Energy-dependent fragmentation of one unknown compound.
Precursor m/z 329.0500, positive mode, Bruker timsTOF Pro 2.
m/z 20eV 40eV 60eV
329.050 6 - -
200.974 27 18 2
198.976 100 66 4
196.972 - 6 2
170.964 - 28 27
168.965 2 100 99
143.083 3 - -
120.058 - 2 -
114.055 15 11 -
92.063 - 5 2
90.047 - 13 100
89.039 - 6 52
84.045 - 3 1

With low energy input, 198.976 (C8H8BrO+) is the prominent product ion; with high energy input, 90.047 (C7H6+) is.
Adduct: [M+H]+
Formula: C13H17BrN2O3
Smiles: COc1cc(Br)ccc1CNC(=O)N1CC(CO)C1
